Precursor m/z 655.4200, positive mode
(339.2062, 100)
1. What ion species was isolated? [2M+Na]+
2. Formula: C19H28N2O2
3. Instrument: Bruker timsTOF Pro 2
4. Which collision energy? stepped 20/40/60 eV
5. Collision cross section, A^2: 259.6
